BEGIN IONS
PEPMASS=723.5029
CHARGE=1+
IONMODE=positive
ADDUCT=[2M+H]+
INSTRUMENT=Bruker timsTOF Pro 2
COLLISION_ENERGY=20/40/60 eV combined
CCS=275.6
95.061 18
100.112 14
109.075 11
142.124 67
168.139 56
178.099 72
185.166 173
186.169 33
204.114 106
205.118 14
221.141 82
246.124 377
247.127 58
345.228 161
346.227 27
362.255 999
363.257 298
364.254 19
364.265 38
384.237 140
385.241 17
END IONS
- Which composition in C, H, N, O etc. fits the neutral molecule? C19H31N5O2
- Fragmentation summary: 362.255 C19H32N5O2+, 345.228 C19H29N4O2+, 246.124 C13H16N3O2+, 204.114 C11H14N3O+, 185.166 C10H21N2O+
- Sum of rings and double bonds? 7
- Functional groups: amide, lactam, secondary amine, pyrazole
- Give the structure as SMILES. CC(CC(=O)N1CCCCCC1)NC1CCC(=O)NC1c1cnn(C)c1
